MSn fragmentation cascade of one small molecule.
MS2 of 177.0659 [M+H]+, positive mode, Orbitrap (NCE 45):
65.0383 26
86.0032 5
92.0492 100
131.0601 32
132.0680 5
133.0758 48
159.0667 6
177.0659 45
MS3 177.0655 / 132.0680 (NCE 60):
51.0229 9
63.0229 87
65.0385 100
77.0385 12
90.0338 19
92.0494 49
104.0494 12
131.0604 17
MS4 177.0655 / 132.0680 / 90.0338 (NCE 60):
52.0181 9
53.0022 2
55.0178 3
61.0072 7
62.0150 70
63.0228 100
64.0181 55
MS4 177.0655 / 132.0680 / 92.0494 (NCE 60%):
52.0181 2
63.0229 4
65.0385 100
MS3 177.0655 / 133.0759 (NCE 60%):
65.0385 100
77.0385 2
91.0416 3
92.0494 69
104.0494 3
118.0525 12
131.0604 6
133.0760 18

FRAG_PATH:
C9H9N2O2+, minus CHO2 gives C8H8N2+, minus C2H4N gives C6H4N+
C9H9N2O2+, minus CHO2 gives C8H8N2+, minus C2H2N gives C6H6N+
C9H9N2O2+, minus CO2 gives C8H9N2+
formula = C9H8N2O2
smiles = Cn1cnc2cc(C(=O)O)ccc21
